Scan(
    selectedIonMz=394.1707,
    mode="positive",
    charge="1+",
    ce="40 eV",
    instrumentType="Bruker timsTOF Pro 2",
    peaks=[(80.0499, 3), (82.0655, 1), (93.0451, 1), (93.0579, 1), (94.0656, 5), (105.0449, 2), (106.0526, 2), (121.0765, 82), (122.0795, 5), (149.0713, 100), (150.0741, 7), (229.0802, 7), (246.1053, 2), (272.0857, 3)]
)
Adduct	[M+H]+
Formula	C21H23N5OS
Smiles	c1(C2CC2)c(C(=O)N2CCC(c3nc(-c4ccncc4)cs3)CC2)cnn1C
